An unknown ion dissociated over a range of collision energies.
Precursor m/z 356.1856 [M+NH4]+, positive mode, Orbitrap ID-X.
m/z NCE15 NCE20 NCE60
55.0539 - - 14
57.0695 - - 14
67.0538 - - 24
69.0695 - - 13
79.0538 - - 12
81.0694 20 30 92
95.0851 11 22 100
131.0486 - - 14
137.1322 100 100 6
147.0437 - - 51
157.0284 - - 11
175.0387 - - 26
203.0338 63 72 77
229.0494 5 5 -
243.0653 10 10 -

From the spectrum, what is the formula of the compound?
C21H22O4
Into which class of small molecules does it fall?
Lipids and lipid-like molecules / Prenol lipids
Structure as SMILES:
CC(C)=CCCC(C)=CCOc1c2occc2cc2ccc(=O)oc12
So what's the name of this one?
8-geranyloxypsoralen
